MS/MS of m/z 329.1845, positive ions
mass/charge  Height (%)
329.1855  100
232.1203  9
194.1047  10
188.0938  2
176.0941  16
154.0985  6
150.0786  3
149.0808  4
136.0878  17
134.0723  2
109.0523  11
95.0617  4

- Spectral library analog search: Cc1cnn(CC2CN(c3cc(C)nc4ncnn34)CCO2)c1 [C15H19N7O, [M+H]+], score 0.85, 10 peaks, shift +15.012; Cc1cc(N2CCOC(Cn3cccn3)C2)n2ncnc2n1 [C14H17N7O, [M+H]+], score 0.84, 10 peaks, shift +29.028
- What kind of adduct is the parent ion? [M+H]+
- What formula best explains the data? C15H20N8O
- MS2 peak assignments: 232.1203 C11H14N5O+; 194.1047 C8H12N5O+; 176.0941 C8H10N5+; 154.0985 C7H12N3O+; 149.0808 C7H9N4+; 136.0878 C7H10N3+; 95.0617 C5H7N2+
- What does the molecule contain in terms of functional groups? morpholine, pyrimidine
- Predicted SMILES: Cc1cc(N2CCOC(Cn3nc(C)nc3C)C2)n2ncnc2n1
- Which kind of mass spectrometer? Bruker timsTOF Pro 2
- Collision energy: stepped 20/40/60 eV
